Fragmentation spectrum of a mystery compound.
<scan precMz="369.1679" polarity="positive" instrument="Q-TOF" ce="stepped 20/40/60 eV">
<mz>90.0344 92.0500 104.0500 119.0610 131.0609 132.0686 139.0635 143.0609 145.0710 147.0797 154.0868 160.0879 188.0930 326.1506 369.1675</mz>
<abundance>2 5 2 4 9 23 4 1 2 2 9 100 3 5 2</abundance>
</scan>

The [M+H]+ assignment implies a neutral mass of 369.1679 - 1.0073 = 368.1606 Da.
Within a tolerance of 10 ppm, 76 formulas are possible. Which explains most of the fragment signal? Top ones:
C15H21FN6O4 -0.6 ppm, 100%
C16H25N4O4P -2.0 ppm, 100%
C18H20N6O3 +2.5 ppm, 100%
Coverage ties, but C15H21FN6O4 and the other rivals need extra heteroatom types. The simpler C18H20N6O3 is right (+2.5 ppm; RDBE 12).
Product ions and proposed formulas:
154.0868 C8H12NO2+, loss of C10H9N5O
132.0686 C8H8N2+, loss of C10H13N4O3
131.0609 C8H7N2+, loss of C10H14N4O3
119.0610 C7H7N2+, loss of C11H14N4O3
92.0500 C6H6N+, loss of C12H15N5O3
Likely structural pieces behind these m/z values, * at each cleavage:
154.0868 *Nc1cc(OC)ccc1OC
92.0500 *Nc1cccc(*)c1
Compound: COc1ccc(OC)cc1NC(=O)CNc1cccc(-n2nnnc2C)c1; Formula: C18H20N6O3
